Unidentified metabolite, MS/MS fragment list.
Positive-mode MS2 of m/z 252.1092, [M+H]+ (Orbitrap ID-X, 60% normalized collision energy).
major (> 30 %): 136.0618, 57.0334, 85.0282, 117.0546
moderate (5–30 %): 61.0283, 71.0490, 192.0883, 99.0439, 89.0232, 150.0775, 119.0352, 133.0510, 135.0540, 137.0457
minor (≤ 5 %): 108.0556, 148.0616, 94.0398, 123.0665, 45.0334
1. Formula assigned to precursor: C10H14N5O3+
2. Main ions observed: 192.0883 C8H10N5O+; 136.0618 C5H6N5+; 117.0546 C5H9O3+; 99.0439 C5H7O2+; 85.0282 C4H5O2+; 71.0490 C4H7O+; 61.0283 C2H5O2+; 57.0334 C3H5O+
3. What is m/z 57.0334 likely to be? C3H5O+
4. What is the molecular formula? C10H13N5O3
5. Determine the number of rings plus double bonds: 7
6. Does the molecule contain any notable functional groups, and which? ester, alcohol, methoxy, aniline nitrogen, imidazole, pyrimidine
7. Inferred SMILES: COC(=O)C(O)CCn1cnc2c(N)ncnc21
